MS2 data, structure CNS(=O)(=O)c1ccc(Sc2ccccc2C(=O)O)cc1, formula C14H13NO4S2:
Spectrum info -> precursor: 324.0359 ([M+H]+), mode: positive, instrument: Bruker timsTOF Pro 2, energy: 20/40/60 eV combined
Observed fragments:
102.094:15 109.011:14[C6H5S+] 109.029:17 137.007:23 139.054:16 213.036:20[C13H9OS+] 213.041:16 229.033:100[C13H9O2S+] 229.058:17 245.024:14 276.997:13[C13H9O3S2+]
CCS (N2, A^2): 173.3
